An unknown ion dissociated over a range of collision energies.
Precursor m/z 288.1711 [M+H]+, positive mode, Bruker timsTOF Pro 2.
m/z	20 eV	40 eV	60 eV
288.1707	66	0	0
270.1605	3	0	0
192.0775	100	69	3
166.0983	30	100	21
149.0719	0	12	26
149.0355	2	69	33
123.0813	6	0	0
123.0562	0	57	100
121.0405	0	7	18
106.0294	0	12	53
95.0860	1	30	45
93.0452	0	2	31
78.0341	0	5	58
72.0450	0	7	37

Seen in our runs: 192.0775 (C9H10N3O2+) tops the low-energy scan, 123.0562 (C6H7N2O+) tops the high-energy scan.
Fragment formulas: 192.0775 C9H10N3O2+; 166.0983 C8H12N3O+; 149.0719 C8H9N2O+; 149.0355 C7H5N2O2+; 123.0562 C6H7N2O+; 121.0405 C6H5N2O+; 106.0294 C6H4NO+; 95.0860 C7H11+
Candidate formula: C16H21N3O2
Please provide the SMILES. CN(C)C(=O)c1ccc(NC(=O)CC2=CCCCC2)nc1
